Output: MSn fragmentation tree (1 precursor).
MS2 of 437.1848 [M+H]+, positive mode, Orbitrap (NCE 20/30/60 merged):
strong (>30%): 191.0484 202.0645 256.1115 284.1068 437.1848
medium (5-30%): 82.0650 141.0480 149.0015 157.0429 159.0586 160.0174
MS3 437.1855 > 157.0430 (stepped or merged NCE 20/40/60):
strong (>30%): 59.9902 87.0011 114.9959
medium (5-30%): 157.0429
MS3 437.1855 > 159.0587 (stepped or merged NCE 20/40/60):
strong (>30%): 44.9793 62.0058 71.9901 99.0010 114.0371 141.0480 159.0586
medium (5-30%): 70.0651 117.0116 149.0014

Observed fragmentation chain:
C20H29N4O5S+ -(C14H20N2O4)-> C6H9N2OS+
{"formula": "C20H28N4O5S", "name": "N-(3,5-DIMETHOXYPHENYL)-1-{[1-(PROPAN-2-YL)-1H-IMIDAZOL-4-YL]SULFONYL}PIPERIDINE-4-CARBOXAMIDE", "smiles": "C1CN(S(=O)(=O)c2cn(C(C)C)cn2)CCC1C(=O)Nc1cc(OC)cc(OC)c1"}
